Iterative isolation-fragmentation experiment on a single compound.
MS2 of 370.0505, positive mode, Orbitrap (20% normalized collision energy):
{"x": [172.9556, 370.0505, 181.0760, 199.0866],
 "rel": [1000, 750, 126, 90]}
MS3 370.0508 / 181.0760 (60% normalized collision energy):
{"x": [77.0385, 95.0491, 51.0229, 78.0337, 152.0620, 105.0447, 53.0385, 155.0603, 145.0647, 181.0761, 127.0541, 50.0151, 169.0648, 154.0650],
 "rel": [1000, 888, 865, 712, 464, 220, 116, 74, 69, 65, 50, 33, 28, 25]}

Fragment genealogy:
C19H14Cl2N3O+, minus C7H5Cl2NO gives C12H9N2+
adduct	[M+H]+
formula	C19H13Cl2N3O
smiles	O=C(NN=C(c1ccccc1)c1cccnc1)c1ccc(Cl)cc1Cl
